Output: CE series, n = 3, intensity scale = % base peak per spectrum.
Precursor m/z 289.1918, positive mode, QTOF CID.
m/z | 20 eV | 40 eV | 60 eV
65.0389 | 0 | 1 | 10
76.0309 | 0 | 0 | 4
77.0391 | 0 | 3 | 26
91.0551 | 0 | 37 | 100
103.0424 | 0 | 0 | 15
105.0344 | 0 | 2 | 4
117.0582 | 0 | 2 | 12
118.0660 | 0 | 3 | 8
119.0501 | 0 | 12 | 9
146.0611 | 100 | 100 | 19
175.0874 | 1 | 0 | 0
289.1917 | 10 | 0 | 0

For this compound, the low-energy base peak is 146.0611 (C9H8NO+) and the high-energy base peak is 91.0551 (C7H7+).
Ionized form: [M+H]+
Which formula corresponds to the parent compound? C17H24N2O2
SMILES: COc1ccc(CNCC2CCOC2C(C)C)cc1C#N
